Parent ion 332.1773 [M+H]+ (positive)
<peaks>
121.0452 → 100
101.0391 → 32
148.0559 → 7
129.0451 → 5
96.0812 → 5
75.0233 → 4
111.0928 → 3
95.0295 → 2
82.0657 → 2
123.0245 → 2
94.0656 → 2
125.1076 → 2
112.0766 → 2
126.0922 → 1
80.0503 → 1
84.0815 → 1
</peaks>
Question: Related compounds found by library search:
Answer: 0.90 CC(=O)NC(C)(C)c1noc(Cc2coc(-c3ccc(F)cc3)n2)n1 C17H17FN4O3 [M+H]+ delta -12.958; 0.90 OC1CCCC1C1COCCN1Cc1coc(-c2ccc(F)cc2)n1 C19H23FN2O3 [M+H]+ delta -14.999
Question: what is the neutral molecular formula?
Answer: C18H22FN3O2
Question: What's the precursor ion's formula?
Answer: C18H23FN3O2+
Question: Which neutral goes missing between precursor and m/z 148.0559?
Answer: C9H16N2O2
Question: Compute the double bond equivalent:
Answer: 9
Question: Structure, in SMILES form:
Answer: CN1CCC2OCCN(Cc3coc(-c4ccc(F)cc4)n3)C2C1
Question: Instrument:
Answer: Bruker timsTOF Pro 2
Question: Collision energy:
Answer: 60 eV
Question: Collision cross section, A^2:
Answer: 175.3
